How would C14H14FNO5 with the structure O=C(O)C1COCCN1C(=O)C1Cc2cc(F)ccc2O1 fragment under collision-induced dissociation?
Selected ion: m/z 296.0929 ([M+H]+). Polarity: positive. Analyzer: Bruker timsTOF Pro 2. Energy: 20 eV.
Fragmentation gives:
m/z: 86.0612 109.0459 132.0663 137.0406 250.0880 296.0937
abundance: 454 130 651 1000 994 335
ann: [C4H8NO+] [C7H6F+] [C5H10NO3+] [C8H6FO+] [C13H13FNO3+] [C14H15FNO5+]
CCS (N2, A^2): 163.0
